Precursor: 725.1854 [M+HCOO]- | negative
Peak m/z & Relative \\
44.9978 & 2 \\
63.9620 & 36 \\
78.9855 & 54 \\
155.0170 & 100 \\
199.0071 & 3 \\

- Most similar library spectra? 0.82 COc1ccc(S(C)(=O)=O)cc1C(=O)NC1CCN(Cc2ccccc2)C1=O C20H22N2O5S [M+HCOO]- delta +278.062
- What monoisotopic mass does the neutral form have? 680.1862
- Based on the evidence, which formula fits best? C34H36N2O9S2
- Major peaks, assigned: 155.0170 C7H7O2S-, 78.9855 CH3O2S-, 63.9620 O2S-
- Please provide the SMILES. c1ccccc1CS(=O)(=O)N(Cc1ccc(N(CC(=O)OC)S(C)(=O)=O)cc1)c1ccc(OCc2ccc(C)cc2)c(C(=O)OC)c1
- What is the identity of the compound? PTP1B-IN-2
- Instrument: Orbitrap ID-X
- Energy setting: 20% (normalized)
